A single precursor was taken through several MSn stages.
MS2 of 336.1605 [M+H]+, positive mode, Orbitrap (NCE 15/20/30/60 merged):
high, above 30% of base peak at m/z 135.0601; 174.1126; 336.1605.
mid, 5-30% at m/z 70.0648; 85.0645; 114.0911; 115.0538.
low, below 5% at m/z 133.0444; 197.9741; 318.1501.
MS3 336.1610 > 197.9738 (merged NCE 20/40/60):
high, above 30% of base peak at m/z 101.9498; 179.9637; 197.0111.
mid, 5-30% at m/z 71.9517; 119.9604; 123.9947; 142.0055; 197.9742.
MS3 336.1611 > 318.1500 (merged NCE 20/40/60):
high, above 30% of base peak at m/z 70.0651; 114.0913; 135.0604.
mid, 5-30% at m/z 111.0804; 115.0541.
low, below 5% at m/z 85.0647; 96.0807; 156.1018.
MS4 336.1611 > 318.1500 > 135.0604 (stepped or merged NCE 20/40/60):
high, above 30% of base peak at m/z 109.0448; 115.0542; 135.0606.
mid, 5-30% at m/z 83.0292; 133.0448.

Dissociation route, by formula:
C18H23FNO4+ -(H2O)-> C18H21FNO3+ -(C9H13NO3)-> C9H8F+
Formula	C18H22FNO4
Smiles	O=C(O)CCN(CC1CCCO1)C(=O)C1CCc2cc(F)ccc21
